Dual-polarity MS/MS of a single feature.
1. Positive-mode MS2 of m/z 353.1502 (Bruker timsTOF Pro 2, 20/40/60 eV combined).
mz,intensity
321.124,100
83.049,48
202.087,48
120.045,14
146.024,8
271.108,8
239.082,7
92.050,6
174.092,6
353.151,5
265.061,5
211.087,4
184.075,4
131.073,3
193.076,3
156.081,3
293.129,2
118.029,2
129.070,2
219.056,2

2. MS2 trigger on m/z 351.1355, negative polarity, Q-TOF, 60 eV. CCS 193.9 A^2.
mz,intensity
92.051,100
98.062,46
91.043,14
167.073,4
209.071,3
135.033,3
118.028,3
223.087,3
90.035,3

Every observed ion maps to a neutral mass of 352.1429 from 353.1502 as [M+H]+; 352.1428 from 351.1355 as [M-H]-.
Q: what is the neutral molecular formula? C20H20N2O4. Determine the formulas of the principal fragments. from the [M-H]- precursor, 209.071 C13H9N2O-; 98.062 C5H8NO-; 92.051 C6H6N-; 91.043 C6H5N-. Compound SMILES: C(=O)(OC)c1cccc(NC(=O)c2cccc(NC(=O)C3CC3C)c2)c1.
